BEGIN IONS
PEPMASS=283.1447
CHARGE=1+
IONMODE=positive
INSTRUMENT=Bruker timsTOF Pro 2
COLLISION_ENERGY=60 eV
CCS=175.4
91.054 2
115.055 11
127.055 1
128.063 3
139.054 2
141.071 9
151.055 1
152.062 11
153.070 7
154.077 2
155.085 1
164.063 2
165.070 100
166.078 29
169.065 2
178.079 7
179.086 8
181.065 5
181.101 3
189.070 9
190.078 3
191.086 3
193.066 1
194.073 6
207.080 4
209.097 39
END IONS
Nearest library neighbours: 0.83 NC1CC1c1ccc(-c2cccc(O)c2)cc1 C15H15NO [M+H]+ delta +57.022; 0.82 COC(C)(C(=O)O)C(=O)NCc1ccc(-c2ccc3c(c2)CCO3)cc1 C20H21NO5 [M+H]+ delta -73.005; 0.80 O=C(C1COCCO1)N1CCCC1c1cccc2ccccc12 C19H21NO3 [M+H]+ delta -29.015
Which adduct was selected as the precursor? [M+H]+
What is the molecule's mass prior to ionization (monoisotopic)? 282.1368
Proposed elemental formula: C17H18N2O2
In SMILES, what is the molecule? O=C(NC)NCc1ccc(-c2ccc3c(c2)CCO3)cc1
